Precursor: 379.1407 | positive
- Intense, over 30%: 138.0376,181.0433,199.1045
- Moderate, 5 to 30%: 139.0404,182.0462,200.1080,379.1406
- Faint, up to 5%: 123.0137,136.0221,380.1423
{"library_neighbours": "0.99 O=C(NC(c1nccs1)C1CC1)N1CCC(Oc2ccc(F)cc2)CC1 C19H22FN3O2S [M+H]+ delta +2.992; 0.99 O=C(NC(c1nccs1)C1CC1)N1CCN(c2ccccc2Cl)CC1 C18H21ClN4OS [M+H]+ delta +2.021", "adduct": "[M+H]+", "formula": "C18H20F2N4OS", "precursor_ion": "C18H21F2N4OS+", "groups": "aniline nitrogen; urea; benzene ring; piperazine; thiazole; aryl fluoride", "smiles": "c1csc(C(NC(=O)N2CCN(c3cc(F)ccc3F)CC2)C2CC2)n1", "name": "N-[cyclopropyl(1,3-thiazol-2-yl)methyl]-4-(2,5-difluorophenyl)piperazine-1-carboxamide", "instrument": "Bruker timsTOF Pro 2", "collision_energy": "20 eV", "ccs": "191.5"}
